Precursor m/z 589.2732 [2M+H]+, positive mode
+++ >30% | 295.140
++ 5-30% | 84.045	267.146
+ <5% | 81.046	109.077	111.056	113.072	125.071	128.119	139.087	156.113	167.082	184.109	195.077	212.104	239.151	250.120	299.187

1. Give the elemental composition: C13H18N4O4
2. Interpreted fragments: 295.140 C13H19N4O4+, 267.146 C12H19N4O3+, 156.113 C7H14N3O+, 109.077 C6H9N2+, 84.045 C4H6NO+
3. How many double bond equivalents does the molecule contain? 7
4. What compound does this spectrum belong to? 5-{3-[(3-ethyl-1,2,4-oxadiazol-5-yl)methoxy]azetidine-1-carbonyl}pyrrolidin-2-one
5. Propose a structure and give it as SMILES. CCc1noc(COC2CN(C(=O)C3CCC(=O)N3)C2)n1
6. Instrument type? Bruker timsTOF Pro 2
7. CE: stepped 20/40/60 eV
8. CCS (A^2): 231.3
